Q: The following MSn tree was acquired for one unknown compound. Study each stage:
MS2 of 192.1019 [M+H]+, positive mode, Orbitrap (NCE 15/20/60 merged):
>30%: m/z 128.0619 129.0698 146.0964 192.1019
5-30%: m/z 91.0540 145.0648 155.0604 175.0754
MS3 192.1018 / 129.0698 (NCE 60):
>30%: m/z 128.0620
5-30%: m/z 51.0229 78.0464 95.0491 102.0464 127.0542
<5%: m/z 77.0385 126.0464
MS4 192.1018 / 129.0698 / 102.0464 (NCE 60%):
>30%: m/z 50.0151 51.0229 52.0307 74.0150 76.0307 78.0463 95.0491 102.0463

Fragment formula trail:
C11H14NO2+, minus CH5NO2 gives C10H9+, minus C2H3 gives C8H6+
Q: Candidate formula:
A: C11H13NO2
Q: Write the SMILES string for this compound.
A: NC1(C(=O)O)CCc2ccccc2C1
Q: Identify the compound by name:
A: 2-Aminotetralin-2-carboxylic acid
